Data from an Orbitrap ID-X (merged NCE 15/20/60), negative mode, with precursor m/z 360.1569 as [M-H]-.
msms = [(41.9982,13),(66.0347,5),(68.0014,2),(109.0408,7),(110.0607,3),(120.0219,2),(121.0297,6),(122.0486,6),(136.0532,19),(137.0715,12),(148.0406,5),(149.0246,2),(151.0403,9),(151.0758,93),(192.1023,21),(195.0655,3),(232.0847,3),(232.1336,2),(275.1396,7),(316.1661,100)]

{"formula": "C18H23N3O5", "smiles": "COc1cc(OC)cc(C(C(=O)O)N2CCCC(c3nc(C)no3)C2)c1"}
